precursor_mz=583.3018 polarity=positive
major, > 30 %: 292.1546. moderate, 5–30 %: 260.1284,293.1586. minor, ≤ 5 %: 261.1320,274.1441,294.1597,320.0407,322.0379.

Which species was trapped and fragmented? [2M+H]+. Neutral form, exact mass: 291.1471. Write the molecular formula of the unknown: C16H21NO4. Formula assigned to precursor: C32H43N2O8+. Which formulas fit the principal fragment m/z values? 292.1546 C16H22NO4+, 260.1284 C15H18NO3+. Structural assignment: COCc1cccc(CC(=O)N2CCCC2CC(=O)O)c1. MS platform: Bruker timsTOF Pro 2. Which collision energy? 20 eV. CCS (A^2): 222.0.
